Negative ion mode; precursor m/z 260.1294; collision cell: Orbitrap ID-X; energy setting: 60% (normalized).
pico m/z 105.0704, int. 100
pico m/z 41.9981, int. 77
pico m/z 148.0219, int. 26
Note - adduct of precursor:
[M-H]-
Q: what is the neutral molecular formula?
C15H19NO3
Q: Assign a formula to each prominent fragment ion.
105.0704 C8H9-; 41.9981 CNO-
Functional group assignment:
carboxylic acid; amide; benzene ring; piperidine
Connectivity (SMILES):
Cc1cccc(C)c1C(=O)N1CCCC(C(=O)O)C1
